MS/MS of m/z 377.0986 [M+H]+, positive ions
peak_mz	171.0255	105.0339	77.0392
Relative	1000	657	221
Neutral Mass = 376.0904
Formula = C15H18F2N2O5S
Smiles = CNC(=O)CC1CS(=O)(=O)CCN1Cc1cccc2c1OC(F)(F)O2
Name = 2-{4-[(2,2-difluoro-1,3-dioxaindan-4-yl)methyl]-1,1-dioxo-1lambda6-thiomorpholin-3-yl}-N-methylacetamide
Instrument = Bruker timsTOF Pro 2
Collision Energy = 60 eV
Ccs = 179.3
